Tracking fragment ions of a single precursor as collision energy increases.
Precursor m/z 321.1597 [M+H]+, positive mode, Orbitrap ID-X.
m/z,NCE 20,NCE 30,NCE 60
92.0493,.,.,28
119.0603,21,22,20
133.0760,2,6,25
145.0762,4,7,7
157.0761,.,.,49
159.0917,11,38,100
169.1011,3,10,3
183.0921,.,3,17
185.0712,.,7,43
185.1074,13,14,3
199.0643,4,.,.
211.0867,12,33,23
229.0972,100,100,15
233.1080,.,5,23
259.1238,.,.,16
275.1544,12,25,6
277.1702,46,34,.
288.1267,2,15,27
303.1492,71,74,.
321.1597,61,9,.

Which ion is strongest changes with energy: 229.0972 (C13H13N2O2+) at the low end, 159.0917 (C10H11N2+) at the high end.
Assigned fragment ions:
303.1492 C20H19N2O+; 288.1267 C19H16N2O+; 277.1702 C19H21N2+; 275.1544 C19H19N2+; 259.1238 C18H15N2+; 233.1080 C16H13N2+; 229.0972 C13H13N2O2+; 211.0867 C13H11N2O+
What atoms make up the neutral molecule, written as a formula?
C20H20N2O2
SMILES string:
Cc1ccc(C2Nc3ccccc3NC3=C2C(=O)OC(C)C3)cc1
